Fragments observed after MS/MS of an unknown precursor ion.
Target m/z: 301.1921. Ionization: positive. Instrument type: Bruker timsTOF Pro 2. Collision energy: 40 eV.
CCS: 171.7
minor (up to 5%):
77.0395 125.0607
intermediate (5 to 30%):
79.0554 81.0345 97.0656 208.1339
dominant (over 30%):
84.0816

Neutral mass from [M+H]+: 301.1921 - 1.0073 = 300.1848 Da.
Got 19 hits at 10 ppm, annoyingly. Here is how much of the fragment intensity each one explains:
C15H25FN2O3 -0.3 ppm, 100%
C11H24N8S +1.2 ppm, 95%
C18H24N2O2 +3.5 ppm, 100%
C15H28N2O2S -7.7 ppm, 100%
C11H21FN8O +8.6 ppm, 98%
Tie-break: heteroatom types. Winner C18H24N2O2 (+3.5 ppm, RDBE 8); runner-up C15H25FN2O3 needs more element kinds.
Fragment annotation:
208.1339 C12H18NO2+, loss of C6H7N
125.0607 C7H9O2+, loss of C11H16N2
97.0656 C6H9O+, loss of C12H16N2O
84.0816 C5H10N+, loss of C13H15NO2; tetrahydropyridinium (piperidine type)
81.0345 C5H5O+, loss of C13H20N2O
79.0554 C6H7+, loss of C12H18N2O2
For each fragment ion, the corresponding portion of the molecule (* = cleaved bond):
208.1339 *C1CCCN(C(=O)C2CC3CCC2O3)C1
125.0607 *C(=O)C1CC2CCC1O2
97.0656 *C1CC2CCC1O2
84.0816 *C1CCCN(*)C1
The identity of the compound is O=C(C1CC2CCC1O2)N1CCCC(Nc2ccccc2)C1, formula C18H24N2O2.
